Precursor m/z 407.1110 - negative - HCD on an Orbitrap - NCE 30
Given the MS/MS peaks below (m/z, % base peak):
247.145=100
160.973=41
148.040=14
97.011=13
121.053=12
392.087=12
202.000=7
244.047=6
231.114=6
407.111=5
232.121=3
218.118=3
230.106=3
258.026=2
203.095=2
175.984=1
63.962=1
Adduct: [M-H]-
Formula: C19H24N2O4S2
Smiles: COc1ccc(NC(=O)C2CCCN(S(=O)(=O)c3ccc(C)s3)C2)cc1C
